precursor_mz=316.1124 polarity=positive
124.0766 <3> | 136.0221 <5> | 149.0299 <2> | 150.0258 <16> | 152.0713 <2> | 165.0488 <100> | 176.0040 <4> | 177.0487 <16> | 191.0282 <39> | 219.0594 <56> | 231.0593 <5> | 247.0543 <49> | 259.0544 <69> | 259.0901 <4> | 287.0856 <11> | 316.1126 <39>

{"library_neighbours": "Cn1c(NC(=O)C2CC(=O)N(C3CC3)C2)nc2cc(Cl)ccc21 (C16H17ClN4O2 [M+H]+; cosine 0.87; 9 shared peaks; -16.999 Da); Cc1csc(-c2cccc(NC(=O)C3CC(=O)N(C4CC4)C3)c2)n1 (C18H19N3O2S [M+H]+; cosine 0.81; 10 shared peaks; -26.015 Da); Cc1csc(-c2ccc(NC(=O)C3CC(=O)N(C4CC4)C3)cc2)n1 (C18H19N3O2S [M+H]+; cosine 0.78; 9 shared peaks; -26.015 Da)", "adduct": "[M+H]+", "formula": "C16H17N3O2S", "smiles": "Cn1c(=NC(=O)C2CC(=O)N(C3CC3)C2)sc2ccccc21", "instrument": "Bruker timsTOF Pro 2", "collision_energy": "20/40/60 eV combined", "ccs": "170.3"}
